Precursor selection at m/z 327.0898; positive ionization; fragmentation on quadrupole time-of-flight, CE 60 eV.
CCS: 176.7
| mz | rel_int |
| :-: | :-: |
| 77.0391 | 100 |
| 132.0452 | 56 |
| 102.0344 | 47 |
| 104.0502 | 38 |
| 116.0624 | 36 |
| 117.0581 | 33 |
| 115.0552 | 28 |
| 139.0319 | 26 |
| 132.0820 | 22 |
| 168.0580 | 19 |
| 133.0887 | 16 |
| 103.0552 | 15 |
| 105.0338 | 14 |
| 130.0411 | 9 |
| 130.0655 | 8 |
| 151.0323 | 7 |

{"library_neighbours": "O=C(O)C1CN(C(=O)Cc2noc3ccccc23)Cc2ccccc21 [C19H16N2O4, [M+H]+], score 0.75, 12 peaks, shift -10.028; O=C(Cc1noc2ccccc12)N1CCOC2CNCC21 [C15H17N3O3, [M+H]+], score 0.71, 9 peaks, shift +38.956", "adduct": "[M+H]+", "formula": "C18H15ClN2O2", "precursor_ion": "C18H16ClN2O2+", "smiles": "O=C(Cc1noc2ccccc12)N1CCc2c(Cl)cccc2C1", "name": "2-(1,2-benzoxazol-3-yl)-1-(5-chloro-1,2,3,4-tetrahydroisoquinolin-2-yl)ethan-1-one"}
